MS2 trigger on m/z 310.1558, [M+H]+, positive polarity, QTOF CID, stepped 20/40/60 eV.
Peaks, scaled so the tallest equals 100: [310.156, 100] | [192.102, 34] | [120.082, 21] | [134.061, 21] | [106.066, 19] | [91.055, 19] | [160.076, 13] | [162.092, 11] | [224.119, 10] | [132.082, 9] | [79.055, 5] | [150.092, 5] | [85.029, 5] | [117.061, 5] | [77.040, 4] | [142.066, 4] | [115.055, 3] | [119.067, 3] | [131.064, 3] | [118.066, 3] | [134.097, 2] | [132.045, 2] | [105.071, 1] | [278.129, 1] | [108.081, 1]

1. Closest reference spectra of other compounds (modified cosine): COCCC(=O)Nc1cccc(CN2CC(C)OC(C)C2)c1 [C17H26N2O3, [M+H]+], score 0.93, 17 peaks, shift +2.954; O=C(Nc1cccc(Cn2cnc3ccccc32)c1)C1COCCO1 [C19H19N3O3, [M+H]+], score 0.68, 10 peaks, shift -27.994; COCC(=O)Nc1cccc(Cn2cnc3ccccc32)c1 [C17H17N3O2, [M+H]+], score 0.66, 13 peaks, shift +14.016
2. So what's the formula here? C18H19N3O2
3. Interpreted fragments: 224.119 C14H14N3+, 192.102 C11H14NO2+, 162.092 C10H12NO+, 160.076 C10H10NO+, 134.061 C8H8NO+, 120.082 C8H10N+, 106.066 C7H8N+, 91.055 C7H7+
4. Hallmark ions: 91.055 = benzyl/tropylium
5. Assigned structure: COCCC(=O)Nc1cccc(Cn2cnc3ccccc32)c1
